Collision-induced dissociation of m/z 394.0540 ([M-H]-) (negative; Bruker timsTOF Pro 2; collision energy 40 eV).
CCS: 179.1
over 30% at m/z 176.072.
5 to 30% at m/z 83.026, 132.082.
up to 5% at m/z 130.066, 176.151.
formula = C16H17N3O5S2
precursor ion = C16H16N3O5S2-
smiles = CC(=O)Nc1nc(C)c(S(=O)(=O)N2CCCc3cc(C(=O)O)ccc32)s1
name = 1-[(2-acetamido-4-methyl-1,3-thiazol-5-yl)sulfonyl]-1,2,3,4-tetrahydroquinoline-6-carboxylic acid
